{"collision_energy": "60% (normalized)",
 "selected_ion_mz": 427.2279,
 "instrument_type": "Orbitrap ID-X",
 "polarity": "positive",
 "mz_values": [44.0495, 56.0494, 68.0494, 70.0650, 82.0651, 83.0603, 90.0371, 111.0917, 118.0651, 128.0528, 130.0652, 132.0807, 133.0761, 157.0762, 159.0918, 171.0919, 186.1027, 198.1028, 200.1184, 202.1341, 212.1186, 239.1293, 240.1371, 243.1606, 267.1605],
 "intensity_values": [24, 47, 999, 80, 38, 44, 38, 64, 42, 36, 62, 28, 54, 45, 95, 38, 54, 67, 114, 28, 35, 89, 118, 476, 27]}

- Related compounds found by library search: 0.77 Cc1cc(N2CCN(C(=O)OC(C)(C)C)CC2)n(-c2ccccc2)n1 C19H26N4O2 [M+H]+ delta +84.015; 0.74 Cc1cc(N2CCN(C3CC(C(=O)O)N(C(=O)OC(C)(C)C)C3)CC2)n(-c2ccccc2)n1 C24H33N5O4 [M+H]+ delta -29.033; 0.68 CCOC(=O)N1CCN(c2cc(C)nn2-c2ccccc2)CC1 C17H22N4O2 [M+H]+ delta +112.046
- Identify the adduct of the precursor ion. [M+H]+
- Possible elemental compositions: C22H30N6OS (+1.0 ppm), C19H28F6N4 (-2.8 ppm), C10H30F3N10O3P (+3.3 ppm), C13H30N8O8 (+4.6 ppm); 51 CHNOPSFCl formulas within 5 ppm
- Deduce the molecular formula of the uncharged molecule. C22H30N6OS
- Note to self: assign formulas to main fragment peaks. 243.1606 C14H19N4+; 200.1184 C12H14N3+; 68.0494 C4H6N+
- Which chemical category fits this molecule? Organic acids and derivatives > Carboxylic acids and derivatives > Amino acids, peptides, and analogues
- Predicted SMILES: C1CN(C2CNC(C(=O)N3CCSC3)C2)CCN1c1cc(C)nn1-c1ccccc1
- Exam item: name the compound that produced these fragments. Teneligliptin
